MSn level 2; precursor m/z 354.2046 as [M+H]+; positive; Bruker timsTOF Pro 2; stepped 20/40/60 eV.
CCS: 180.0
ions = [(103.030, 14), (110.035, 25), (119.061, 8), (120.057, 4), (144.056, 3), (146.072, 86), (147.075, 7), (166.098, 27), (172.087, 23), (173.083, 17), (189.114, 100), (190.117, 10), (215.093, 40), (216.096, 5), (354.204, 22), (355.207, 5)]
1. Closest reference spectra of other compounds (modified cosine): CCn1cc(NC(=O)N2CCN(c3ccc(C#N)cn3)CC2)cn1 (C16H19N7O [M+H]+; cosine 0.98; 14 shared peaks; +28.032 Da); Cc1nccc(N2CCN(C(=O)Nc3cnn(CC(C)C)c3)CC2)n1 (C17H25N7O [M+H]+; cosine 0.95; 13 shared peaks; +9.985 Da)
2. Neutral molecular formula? C18H23N7O
3. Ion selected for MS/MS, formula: C18H24N7O+
4. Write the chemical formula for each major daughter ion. 215.093 C11H11N4O+, 189.114 C10H13N4+, 146.072 C8H8N3+
5. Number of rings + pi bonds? 11
6. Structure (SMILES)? C1CN(c2ccc(C#N)cn2)CCN1C(=O)Nc1cnn(CC(C)C)c1
7. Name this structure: 4-(5-cyanopyridin-2-yl)-N-[1-(2-methylpropyl)-1H-pyrazol-4-yl]piperazine-1-carboxamide
